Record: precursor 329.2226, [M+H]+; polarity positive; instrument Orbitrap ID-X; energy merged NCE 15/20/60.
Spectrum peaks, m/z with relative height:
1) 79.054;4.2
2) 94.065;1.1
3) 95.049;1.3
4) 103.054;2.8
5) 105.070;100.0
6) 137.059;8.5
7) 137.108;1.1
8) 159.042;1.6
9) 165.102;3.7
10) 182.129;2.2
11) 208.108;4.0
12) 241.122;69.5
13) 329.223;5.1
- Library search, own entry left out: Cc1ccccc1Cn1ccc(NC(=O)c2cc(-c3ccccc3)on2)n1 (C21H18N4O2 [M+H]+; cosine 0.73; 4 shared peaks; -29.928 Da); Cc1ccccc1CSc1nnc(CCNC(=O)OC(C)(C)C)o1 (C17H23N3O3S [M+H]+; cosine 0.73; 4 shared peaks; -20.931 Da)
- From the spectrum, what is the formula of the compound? C20H28N2O2
- Peak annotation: 241.122 C16H17O2+; 137.059 C8H9O2+; 105.070 C8H9+
- Calc. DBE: 8
- Tentative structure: COc1cc(CNCCN(C)C)ccc1OCCc1ccccc1
- What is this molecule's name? N-[2-(dimethylamino)ethyl]-N-[3-methoxy-4-(2-phenylethoxy)benzyl]amine
